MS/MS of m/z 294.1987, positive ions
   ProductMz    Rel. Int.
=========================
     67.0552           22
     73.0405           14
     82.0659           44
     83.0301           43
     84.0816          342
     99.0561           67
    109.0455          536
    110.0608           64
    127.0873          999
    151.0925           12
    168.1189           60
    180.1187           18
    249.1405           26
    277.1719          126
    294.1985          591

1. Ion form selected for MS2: [M+H]+
2. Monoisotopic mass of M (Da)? 293.1903
3. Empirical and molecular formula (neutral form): C16H24FN3O
4. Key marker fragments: 109.0455 = fluorobenzyl; 84.0816 = tetrahydropyridinium (piperidine type)
5. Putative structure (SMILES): C(Cc1ccccc1F)C(C)NC1CCN(C(N)=O)CC1
6. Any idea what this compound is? 4-{[4-(2-fluorophenyl)butan-2-yl]amino}piperidine-1-carboxamide
7. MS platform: Bruker timsTOF Pro 2
8. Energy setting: stepped 20/40/60 eV
9. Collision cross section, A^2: 163.8
